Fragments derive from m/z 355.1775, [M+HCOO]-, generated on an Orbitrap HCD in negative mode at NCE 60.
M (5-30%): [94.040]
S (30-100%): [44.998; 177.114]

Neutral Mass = 310.1794
Formula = C18H22N4O
Fragments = 177.114 C9H13N4-, 94.040 C4H4N3-
Smiles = O=C(CCc1ccccc1)N1CCC(Nc2ccncn2)CC1
